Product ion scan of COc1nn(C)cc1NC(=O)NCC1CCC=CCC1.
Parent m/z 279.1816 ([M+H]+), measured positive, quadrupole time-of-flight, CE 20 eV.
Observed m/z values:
strong (>30%): 109.102 [C8H13+] 126.128 [C8H16N+] 128.082 [C5H10N3O+] 154.062 [C6H8N3O2+] 279.182 [C14H23N4O2+]
medium (5-30%): 96.056 [C4H6N3+] 171.088 [C6H11N4O2+]
weak (<5%): 126.067 [C5H8N3O+] 152.108 [C9H14NO+]
Collision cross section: 171.8
